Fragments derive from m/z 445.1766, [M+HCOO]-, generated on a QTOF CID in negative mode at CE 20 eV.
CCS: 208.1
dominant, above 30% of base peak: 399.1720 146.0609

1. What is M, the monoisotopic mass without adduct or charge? 400.1787
2. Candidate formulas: C16H34FN2O2PS2 (+0.2 ppm), C25H24N2O3 (-0.7 ppm), C20H30FO5P (-7.7 ppm), C21H30ClFO4 (-8.2 ppm); 107 CHNOPSFCl formulas within 10 ppm
3. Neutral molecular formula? C25H24N2O3
4. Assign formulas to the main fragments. 399.1720 C25H23N2O3-; 146.0609 C9H8NO-
5. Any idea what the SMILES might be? CC(NC(=O)C1CNC(=O)c2ccccc21)c1cccc(OCc2ccccc2)c1
